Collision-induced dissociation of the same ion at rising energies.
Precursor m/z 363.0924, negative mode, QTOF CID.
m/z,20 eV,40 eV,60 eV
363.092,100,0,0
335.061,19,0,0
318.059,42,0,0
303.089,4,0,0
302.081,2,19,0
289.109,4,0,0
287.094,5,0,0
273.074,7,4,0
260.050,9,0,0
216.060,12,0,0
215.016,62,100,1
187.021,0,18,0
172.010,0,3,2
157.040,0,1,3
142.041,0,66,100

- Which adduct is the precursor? [M-H]-
- Give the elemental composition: C19H16N4O2S
- Structure, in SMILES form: O=c1nc2c3ccccc3nc(CSCCO)n2nc1-c1ccccc1
